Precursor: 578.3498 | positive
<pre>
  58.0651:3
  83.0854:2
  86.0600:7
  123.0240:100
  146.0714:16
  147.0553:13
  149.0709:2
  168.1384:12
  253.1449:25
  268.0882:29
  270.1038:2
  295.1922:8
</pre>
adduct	[M+H]+
neutral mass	577.3428
formula	C33H44FN5O3
fragments	268.0882 C15H11FN3O+; 168.1384 C10H18NO+; 123.0240 C7H4FO+
name	Belizatinib
smiles	CC(C)NC(=O)C1CCC(n2c(NC(=O)c3ccc(F)cc3)nc3ccc(CN4CCC(C(C)(C)O)CC4)cc32)CC1
instrument	Orbitrap ID-X
collision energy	NCE 60
